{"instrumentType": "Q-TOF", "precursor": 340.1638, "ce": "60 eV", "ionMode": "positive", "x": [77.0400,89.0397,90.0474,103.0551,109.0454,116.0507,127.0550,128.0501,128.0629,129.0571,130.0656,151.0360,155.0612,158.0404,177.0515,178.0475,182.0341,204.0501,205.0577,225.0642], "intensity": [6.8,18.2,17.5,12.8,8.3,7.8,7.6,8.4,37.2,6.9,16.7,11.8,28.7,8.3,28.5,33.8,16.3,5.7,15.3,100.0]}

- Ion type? [M+H]+
- Precursor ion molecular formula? C17H21F3N3O+
- Provide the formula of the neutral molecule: C17H20F3N3O
- Unsaturation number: 8
- SMILES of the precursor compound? OC1CCC(NCc2ccc(-n3ccc(C(F)(F)F)n3)cc2)CC1
